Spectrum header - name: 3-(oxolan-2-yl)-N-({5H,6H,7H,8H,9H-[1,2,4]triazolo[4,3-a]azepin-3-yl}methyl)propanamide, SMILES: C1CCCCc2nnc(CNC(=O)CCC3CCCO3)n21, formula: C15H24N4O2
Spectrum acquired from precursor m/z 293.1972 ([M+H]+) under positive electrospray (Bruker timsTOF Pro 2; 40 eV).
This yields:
79.0543 (32), 81.0334 (22), 81.0699 (78), 85.0283 (166), 96.0554 (38), 96.0810 (33), 109.0647 (27), 127.0755 (124), 138.1030 (327), 150.1032 (999), 167.1298 (863)
